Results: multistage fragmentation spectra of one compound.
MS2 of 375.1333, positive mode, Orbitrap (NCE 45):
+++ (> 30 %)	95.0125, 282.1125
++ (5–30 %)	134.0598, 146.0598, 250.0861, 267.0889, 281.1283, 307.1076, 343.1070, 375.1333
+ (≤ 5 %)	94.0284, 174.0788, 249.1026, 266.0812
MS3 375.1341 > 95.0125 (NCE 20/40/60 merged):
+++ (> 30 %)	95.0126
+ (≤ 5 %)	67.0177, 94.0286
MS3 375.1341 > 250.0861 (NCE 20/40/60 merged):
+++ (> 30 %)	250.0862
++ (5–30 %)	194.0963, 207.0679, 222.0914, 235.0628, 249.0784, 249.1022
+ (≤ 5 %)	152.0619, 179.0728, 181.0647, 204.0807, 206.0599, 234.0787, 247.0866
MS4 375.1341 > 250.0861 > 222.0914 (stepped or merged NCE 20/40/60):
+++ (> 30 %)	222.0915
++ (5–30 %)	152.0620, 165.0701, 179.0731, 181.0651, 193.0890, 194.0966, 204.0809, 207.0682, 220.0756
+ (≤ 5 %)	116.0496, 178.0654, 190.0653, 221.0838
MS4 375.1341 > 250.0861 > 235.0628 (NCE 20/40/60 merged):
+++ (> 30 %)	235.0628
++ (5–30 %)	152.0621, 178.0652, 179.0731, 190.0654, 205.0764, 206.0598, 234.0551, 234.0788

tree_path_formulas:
C22H19N2O4+ -(C17H16N2O2)-> C5H3O2+
C22H19N2O4+ -(C6H7NO2)-> C16H12NO2+ -(CO)-> C15H12NO+
C22H19N2O4+ -(C6H7NO2)-> C16H12NO2+ -(CH3)-> C15H9NO2+
{"adduct": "[M+H]+", "formula": "C22H18N2O4", "smiles": "Cn1c(NC(=O)c2ccco2)c(-c2ccccc2OC)c(=O)c2ccccc21"}
